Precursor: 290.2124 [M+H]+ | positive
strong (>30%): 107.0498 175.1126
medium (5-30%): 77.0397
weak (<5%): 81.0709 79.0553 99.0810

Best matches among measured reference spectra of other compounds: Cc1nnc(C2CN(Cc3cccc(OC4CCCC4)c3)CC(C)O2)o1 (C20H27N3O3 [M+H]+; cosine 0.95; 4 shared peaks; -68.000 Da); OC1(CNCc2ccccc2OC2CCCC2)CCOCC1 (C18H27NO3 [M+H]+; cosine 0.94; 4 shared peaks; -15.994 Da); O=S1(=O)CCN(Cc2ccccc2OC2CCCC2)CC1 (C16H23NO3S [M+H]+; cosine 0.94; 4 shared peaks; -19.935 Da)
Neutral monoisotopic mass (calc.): 289.2042
What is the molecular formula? C18H27NO2
Assign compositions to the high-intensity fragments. 175.1126 C12H15O+; 107.0498 C7H7O+; 77.0397 C6H5+
Predicted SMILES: CC1(NCc2cccc(OC3CCCC3)c2)CCOCC1
MS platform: Bruker timsTOF Pro 2
Which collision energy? 40 eV
CCS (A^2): 179.3
